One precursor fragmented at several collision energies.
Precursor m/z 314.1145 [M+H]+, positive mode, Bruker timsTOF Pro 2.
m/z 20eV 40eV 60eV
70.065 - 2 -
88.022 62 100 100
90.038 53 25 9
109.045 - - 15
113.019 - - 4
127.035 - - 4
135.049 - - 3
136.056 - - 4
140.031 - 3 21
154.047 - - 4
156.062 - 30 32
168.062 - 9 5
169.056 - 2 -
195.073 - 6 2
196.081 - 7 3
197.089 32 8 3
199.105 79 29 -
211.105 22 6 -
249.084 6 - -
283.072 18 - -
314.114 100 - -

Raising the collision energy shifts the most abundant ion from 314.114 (C14H18F2N3OS+) to 88.022 (C3H6NS+).
fragments: 283.072 C13H13F2N2OS+, 211.105 C11H13F2N2+, 199.105 C10H13F2N2+, 197.089 C10H11F2N2+, 156.062 C8H8F2N+, 140.031 C7H4F2N+, 109.045 C7H6F+, 90.038 C3H8NS+
formula: C14H17F2N3OS
smiles: O=C(C1CSCN1)N1CCN(c2cc(F)ccc2F)CC1
name: 1-(2,5-difluorophenyl)-4-[(4S)-1,3-thiazolidine-4-carbonyl]piperazine
